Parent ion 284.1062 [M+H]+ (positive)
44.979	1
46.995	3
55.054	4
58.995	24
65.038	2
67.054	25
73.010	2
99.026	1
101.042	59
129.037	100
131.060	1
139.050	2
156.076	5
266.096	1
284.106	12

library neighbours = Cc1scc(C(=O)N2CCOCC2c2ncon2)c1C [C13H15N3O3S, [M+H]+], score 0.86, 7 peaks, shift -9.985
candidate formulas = C12H17N3O3S (-0.5 ppm), C10H19FNO5P (+1.5 ppm), C9H18FN3O4S (-4.5 ppm); 14 CHNOPSFCl formulas within 5 ppm
formula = C12H17N3O3S
fragments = 129.037 C6H9OS+; 101.042 C5H9S+; 67.054 C5H7+
smiles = O=C(O)c1cc(CCNC(=O)C2CCSCC2)[nH]n1
instrument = Orbitrap ID-X
collision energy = stepped or merged NCE 20/30/60
